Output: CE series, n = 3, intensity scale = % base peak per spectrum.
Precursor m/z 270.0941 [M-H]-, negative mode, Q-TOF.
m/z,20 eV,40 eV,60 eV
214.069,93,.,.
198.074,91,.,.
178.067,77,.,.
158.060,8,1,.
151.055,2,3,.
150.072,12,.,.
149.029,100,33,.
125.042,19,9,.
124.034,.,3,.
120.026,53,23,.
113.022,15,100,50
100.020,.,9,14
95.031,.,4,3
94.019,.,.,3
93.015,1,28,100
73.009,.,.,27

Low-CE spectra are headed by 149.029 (C8H4FNO-); high-CE spectra are headed by 93.015 (C6H2F-).
Formula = C13H15F2NO3
Smiles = CCC(=O)N(CCC(=O)O)Cc1cccc(F)c1F
